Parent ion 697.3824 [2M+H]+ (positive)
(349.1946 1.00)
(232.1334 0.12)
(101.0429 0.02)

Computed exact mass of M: 348.1871. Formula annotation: C19H28N2O2S. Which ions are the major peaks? 349.1946 C19H29N2O2S+, 232.1334 C14H18NO2+. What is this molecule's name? 4-{[4-(hydroxymethyl)piperidin-1-yl]methyl}-N-[(thiolan-2-yl)methyl]benzamide. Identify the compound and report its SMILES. C(O)C1CCN(Cc2ccc(C(=O)NCC3CCCS3)cc2)CC1. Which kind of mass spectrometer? Bruker timsTOF Pro 2. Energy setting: stepped 20/40/60 eV. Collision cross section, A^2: 272.4.
